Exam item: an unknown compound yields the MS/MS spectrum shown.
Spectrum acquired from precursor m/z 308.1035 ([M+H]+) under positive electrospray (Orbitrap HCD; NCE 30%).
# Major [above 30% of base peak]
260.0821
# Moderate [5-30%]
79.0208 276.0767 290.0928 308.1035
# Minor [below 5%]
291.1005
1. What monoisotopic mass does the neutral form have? 307.0957
2. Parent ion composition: C17H14N3O3+
3. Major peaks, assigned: 291.1005 C17H13N3O2+, 290.0928 C17H12N3O2+, 276.0767 C16H10N3O2+, 260.0821 C16H10N3O+
4. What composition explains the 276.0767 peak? C16H10N3O2+
5. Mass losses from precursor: H2O (water) to 290.0928, CH4O (methanol) to 276.0767
6. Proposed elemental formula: C17H13N3O3
7. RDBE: 13
8. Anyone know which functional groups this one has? phenol, methoxy, benzene ring, indole
9. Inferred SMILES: Oc1[nH]c2ccc(OC)cc2c1-c1[nH]c2ccccc2c1N=O
